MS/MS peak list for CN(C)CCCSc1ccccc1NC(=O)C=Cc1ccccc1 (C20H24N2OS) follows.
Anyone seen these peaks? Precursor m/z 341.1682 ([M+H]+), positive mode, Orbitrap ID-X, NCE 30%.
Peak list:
productMz=118.0683 abundance=3 id=C5H12NS+
productMz=131.0490 abundance=100 id=C9H7O+
productMz=211.1268 abundance=12 id=C11H19N2S+
productMz=341.1693 abundance=8 id=C20H25N2OS+
